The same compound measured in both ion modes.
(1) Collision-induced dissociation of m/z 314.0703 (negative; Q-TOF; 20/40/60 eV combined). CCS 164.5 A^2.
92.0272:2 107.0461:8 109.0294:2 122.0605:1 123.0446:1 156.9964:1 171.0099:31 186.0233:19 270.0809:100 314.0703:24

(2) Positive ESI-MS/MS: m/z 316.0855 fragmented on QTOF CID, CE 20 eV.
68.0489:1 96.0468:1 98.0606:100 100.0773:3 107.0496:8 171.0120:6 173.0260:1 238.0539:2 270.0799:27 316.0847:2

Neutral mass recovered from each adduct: 315.0776 from 314.0703 as [M-H]-, 315.0782 from 316.0855 as [M+H]+.
So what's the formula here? C13H17NO6S. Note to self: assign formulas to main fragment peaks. from the [M+H]+ precursor, 270.0799 C12H16NO4S+, 171.0120 C7H7O3S+, 107.0496 C7H7O+, 98.0606 C5H8NO+. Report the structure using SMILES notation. C1CC(OC)(C(=O)O)CN1S(=O)(=O)c1cccc(OC)c1.
